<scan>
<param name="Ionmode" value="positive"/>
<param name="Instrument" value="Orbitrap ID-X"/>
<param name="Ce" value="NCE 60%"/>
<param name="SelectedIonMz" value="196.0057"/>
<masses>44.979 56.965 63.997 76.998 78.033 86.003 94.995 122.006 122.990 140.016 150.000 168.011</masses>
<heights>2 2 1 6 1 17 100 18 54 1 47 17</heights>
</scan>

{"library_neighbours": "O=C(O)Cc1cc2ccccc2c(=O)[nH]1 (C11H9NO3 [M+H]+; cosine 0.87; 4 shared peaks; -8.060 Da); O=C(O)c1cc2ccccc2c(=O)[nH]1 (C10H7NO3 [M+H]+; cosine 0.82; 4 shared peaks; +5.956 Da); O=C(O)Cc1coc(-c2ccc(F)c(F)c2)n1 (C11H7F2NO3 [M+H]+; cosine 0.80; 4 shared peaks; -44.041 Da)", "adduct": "[M+H]+", "neutral_mass": "194.9990", "formula": "C8H5NO3S", "fragments": "168.011 C7H6NO2S+; 150.000 C7H4NOS+; 122.006 C6H4NS+", "neutral_losses": "CO (carbon monoxide) to 168.011, CH2O2 (formic acid (or H2O + CO)) to 150.000", "groups": "carboxylic acid; pyridine; thiophene", "smiles": "O=C(O)c1cc2ccsc2c(=O)[nH]1"}
